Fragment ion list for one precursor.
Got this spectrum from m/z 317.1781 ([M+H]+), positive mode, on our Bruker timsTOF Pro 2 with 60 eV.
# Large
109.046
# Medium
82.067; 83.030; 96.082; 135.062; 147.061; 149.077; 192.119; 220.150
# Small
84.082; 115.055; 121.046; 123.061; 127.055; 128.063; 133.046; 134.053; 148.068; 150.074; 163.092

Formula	C17H21FN4O
Smiles	CC(C(=O)N1CCC(Cc2ccc(F)cc2)CC1)n1cncn1
Name	1-{4-[(4-fluorophenyl)methyl]piperidin-1-yl}-2-(1H-1,2,4-triazol-1-yl)propan-1-one
